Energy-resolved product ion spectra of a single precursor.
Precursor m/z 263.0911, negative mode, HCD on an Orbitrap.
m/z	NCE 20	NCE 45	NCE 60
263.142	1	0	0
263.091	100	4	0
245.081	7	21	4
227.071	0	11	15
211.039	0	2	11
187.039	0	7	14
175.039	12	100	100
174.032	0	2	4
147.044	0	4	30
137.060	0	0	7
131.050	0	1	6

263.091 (C14H15O5-) is most intense at low collision energy but is overtaken by 175.039 (C10H7O3-) at high collision energy.
By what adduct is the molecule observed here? [M-H]-
Write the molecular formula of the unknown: C14H16O5
What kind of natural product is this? Shikimates and Phenylpropanoids; Coumarins; Simple coumarins
Common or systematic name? (+)-Peusedanol
Molecular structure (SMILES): CC(C)(O)C(O)Cc1cc2ccc(=O)oc2cc1O
Taxonomic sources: Peucedanum japonicum
